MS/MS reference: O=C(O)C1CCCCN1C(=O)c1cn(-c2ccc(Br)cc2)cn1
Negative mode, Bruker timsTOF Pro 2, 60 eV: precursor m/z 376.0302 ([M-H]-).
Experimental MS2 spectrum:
{"peaks": [[78.9191, 100], [176.0817, 18], [246.9502, 10]]}
CCS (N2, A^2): 184.3
